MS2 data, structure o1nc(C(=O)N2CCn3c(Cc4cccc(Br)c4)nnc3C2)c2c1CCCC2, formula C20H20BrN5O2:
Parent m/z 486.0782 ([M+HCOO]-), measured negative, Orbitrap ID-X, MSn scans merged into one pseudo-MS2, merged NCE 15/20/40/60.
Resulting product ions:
MAJOR: 44.9978 | MODERATE: 118.0409, 350.1625 | MINOR: 135.0312
